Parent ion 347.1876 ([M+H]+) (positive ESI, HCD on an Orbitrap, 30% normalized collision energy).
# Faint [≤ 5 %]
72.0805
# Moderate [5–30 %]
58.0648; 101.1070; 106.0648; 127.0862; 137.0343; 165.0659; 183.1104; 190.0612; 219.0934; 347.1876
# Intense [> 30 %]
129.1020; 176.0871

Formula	C18H23FN4O2
Smiles	CC1CN(C(=O)NCCc2cn(C)c3cc(F)ccc23)CC(=O)N1C
